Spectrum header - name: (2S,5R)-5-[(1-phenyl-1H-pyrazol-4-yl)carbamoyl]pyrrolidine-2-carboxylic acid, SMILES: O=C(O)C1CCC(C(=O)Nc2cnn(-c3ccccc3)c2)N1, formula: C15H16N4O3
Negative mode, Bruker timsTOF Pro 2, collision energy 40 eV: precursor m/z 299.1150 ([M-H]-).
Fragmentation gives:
212.083 999 C12H10N3O-
253.073 860 C13H9N4O2-
131.061 324
253.110 234 C14H13N4O-
157.041 227
96.046 206 C5H6NO-
185.073 169 C11H9N2O-
130.053 153
184.052 139 C10H6N3O-
159.057 100
141.046 98 C9H5N2-
228.115 97 C13H14N3O-
227.095 90 C12H11N4O-
182.074 85 C11H8N3-
158.072 83 C9H8N3-
255.124 81 C14H15N4O-
